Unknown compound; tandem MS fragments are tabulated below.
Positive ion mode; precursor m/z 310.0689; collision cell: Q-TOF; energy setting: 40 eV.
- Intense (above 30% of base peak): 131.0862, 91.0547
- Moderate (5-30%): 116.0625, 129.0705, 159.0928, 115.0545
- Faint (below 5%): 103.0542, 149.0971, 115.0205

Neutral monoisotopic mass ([M+H]+): 310.0689 - 1.0073 = 309.0616 Da
Of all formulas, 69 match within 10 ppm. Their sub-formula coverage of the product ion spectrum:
C6H12F4N5O3P +0.8 ppm, 100%
C10H14ClF2N5S -3.3 ppm, 100%
C13H15N3O2S2 +3.4 ppm, 100%
Tied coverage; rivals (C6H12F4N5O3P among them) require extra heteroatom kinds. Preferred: C13H15N3O2S2, +3.4 ppm, RDBE 8.
Observed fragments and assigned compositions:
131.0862 C10H11+, loss of C3H5N3O2S2
129.0705 C10H9+, loss of C3H7N3O2S2
116.0625 C9H8+, loss of C4H8N3O2S2
115.0545 C9H7+, loss of C4H9N3O2S2
91.0547 C7H7+, loss of C6H9N3O2S2; benzyl/tropylium
Here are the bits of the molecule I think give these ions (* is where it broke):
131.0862 *c1ccc2c(c1)CCCC2
129.0705 *c1ccc2c(c1)CCCC2
Assigned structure Cc1nnc(NS(=O)(=O)c2ccc3c(c2)CCCC3)s1; molecular formula C13H15N3O2S2.
